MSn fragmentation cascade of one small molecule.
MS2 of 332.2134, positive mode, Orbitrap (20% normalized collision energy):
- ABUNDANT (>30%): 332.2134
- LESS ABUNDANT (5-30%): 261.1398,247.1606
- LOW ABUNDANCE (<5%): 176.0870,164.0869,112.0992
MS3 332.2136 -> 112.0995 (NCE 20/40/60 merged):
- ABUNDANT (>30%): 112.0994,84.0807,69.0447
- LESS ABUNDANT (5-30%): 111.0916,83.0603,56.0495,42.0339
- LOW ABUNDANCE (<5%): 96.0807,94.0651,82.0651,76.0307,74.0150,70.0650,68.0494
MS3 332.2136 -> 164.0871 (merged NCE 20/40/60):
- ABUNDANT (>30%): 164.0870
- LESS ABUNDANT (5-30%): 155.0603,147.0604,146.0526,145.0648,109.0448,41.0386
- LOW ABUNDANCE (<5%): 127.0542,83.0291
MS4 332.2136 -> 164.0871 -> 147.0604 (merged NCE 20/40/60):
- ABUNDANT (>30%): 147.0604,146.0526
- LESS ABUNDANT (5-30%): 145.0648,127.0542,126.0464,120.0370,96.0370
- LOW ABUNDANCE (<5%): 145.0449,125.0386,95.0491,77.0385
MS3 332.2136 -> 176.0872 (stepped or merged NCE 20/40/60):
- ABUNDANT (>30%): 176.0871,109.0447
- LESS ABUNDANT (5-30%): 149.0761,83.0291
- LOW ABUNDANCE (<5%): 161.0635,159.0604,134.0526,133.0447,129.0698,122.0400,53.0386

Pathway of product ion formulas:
C19H27FN3O+ -(C13H15FNO)-> C6H12N2+
C19H27FN3O+ -(C9H16N2O)-> C10H11FN+ -(H3N)-> C10H8F+
C19H27FN3O+ -(C8H16N2O)-> C11H11FN+
1. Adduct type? [M+H]+
2. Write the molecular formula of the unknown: C19H26FN3O
3. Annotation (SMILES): O=C(NC1CC1)C(c1ccc(F)cc1)N1CCC(N2CCCC2)C1
